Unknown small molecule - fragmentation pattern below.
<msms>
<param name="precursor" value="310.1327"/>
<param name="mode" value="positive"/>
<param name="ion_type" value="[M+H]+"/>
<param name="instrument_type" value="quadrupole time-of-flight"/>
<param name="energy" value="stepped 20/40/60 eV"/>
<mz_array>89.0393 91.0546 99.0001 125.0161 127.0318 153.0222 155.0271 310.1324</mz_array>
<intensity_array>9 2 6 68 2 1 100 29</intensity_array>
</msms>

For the [M+H]+ case the neutral comes to 310.1327 - 1.0073 = 309.1254 Da.
35 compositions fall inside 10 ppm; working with C15H20ClN3O2 (+3.3 ppm; RDBE 7).
The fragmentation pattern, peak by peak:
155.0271 C8H8ClO+, loss of C7H13N3O
125.0161 C7H6Cl+, loss of C8H15N3O2; chlorobenzyl
99.0001 C5H4Cl+, loss of C10H17N3O2
89.0393 C7H5+, loss of C8H16ClN3O2
Pieces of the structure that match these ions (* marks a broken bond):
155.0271 *Cc1ccc(Cl)cc1OC
125.0161 *Cc1ccc(Cl)cc1*
The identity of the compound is COc1cc(Cl)ccc1CN1CCC2C(C1)NC(=O)N2C, formula C15H20ClN3O2.
